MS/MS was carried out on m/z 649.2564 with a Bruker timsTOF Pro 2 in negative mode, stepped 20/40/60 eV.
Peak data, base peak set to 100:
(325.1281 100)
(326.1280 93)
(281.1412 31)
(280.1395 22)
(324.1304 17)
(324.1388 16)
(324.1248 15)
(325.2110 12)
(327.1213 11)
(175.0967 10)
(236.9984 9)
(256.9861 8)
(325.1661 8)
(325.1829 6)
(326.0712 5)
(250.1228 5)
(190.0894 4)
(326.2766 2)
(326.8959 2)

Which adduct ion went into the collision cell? [2M-H]-. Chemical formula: C19H19NO4. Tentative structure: O=C(O)c1ccc(CNC(=O)C2CCOC2c2ccccc2)cc1.
